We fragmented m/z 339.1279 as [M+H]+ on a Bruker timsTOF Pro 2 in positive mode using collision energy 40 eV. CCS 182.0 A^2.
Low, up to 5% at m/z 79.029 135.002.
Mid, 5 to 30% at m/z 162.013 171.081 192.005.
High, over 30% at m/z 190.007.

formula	C18H18N4OS
smiles	c1sc(-c2cnccn2)nc1C(=O)N(CC)c1cc(C)cc(C)c1
